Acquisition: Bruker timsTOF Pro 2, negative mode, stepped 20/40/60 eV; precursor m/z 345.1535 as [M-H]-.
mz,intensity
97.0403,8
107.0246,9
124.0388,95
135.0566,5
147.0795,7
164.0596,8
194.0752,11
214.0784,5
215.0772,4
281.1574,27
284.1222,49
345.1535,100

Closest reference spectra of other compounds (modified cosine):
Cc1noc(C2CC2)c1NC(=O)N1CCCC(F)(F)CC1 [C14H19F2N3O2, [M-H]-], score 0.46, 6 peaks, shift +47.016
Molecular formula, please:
C15H21F3N4O2
What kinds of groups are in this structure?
tertiary amine; urea; trifluoromethyl
Output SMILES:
Cc1noc(C2CC2)c1NC(=O)N1CCCN(CC(F)(F)F)CC1
Which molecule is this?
N-(5-cyclopropyl-3-methyl-1,2-oxazol-4-yl)-4-(2,2,2-trifluoroethyl)-1,4-diazepane-1-carboxamide
